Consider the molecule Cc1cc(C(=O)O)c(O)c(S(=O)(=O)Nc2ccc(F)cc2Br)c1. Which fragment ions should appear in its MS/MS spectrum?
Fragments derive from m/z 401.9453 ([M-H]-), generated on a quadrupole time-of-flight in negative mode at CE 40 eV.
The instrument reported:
[78.919,92];
[106.043,26];
[107.050,3];
[122.037,100];
[150.032,82];
[166.027,10];
[166.066,16];
[166.070,4];
[186.942,6];
[186.945,4];
[187.952,5];
[194.061,46];
[199.044,13];
[213.061,6];
[214.067,32];
[278.028,15];
[357.953,2]
